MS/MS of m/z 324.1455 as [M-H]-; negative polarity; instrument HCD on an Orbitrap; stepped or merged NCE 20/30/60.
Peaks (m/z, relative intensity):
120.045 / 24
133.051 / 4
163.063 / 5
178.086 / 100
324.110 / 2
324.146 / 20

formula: C17H19N5O2
groups: amide, methoxy, benzene ring, imidazole
smiles: c1ccc(OC)cc1CNC(=O)CCNc1cnc2cnccn12
name: 3-({IMIDAZO[1,2-A]PYRAZIN-3-YL}AMINO)-N-[(3-METHOXYPHENYL)METHYL]PROPANAMIDE
